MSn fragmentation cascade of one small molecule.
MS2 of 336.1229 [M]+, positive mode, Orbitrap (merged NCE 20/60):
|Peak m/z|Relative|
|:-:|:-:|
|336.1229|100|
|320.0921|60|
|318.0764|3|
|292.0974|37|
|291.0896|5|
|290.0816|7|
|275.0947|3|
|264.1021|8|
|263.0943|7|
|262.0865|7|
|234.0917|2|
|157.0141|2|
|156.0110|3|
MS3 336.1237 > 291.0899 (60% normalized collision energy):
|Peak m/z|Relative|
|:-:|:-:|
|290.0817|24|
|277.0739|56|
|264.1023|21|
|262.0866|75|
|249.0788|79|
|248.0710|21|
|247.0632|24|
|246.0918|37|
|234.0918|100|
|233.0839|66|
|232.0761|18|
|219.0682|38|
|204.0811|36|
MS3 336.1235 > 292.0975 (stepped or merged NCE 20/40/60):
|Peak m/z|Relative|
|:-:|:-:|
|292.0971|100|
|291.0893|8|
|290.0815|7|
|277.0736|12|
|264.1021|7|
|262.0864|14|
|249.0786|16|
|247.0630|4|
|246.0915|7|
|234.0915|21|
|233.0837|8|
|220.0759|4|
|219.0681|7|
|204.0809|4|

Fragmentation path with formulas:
C20H18NO4+ -(C2H5O)-> C18H13NO3+
C20H18NO4+ -(C2H4O)-> C18H14NO3+
Neutral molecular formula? C20H18NO4+. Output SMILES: COc1cc2c(cc1OC)-c1cc3ccc4c(c3c[n+]1CC2)OCO4. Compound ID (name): Epiberberine. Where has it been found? Coptis chinensis, Corydalis yanhusuo, Coptis japonica, Corydalis turtschaninovii and 3 more.
